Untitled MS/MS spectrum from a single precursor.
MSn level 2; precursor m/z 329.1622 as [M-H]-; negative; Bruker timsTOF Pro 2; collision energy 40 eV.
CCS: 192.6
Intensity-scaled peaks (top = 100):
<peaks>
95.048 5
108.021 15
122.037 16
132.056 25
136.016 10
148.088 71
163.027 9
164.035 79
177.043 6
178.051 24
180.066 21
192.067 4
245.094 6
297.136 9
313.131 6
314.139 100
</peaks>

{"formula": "C17H22N4O3", "name": "1-(3,4-dimethoxybenzoyl)-2-(5-methyl-1H-1,2,4-triazol-3-yl)piperidine", "smiles": "c1(OC)ccc(C(=O)N2CCCCC2c2n[nH]c(C)n2)cc1OC"}
